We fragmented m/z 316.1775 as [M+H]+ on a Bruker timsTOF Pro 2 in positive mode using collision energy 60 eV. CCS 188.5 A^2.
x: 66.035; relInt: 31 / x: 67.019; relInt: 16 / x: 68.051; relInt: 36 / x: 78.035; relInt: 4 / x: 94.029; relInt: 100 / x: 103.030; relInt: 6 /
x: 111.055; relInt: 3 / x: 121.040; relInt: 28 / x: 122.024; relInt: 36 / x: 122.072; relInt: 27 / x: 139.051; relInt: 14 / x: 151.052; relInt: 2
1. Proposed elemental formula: C16H21N5O2
2. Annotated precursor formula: C16H22N5O2+
3. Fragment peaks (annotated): 139.051 C6H7N2O2+; 122.072 C6H8N3+; 122.024 C6H4NO2+; 121.040 C6H5N2O+; 103.030 C6H3N2+; 94.029 C5H4NO+; 68.051 C4H6N+; 66.035 C4H4N+
4. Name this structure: 2-(butan-2-yloxy)-N-[(3-cyclopropyl-1H-1,2,4-triazol-5-yl)methyl]pyridine-4-carboxamide
5. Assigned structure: c1cnc(OC(C)CC)cc1C(=O)NCc1nc(C2CC2)n[nH]1
